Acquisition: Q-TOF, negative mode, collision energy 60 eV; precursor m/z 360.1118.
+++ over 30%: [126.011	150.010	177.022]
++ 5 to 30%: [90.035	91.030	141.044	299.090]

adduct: [M-H]-
candidate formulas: C18H20ClN3O3 (-0.7 ppm), C13H29Cl2N3S2 (+3.0 ppm), C13H22F3NO5S (+5.5 ppm), C9H25ClN7O2PS (-7.1 ppm), C18H20ClF4N (-8.2 ppm); 87 CHNOPSFCl formulas within 10 ppm
formula: C18H20ClN3O3
precursor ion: C18H19ClN3O3-
name: 3-{1-[1-(3-chlorophenyl)-1H-pyrazole-3-carbonyl]piperidin-3-yl}propanoic acid
smiles: O=C(O)CCC1CCCN(C(=O)c2ccn(-c3cccc(Cl)c3)n2)C1
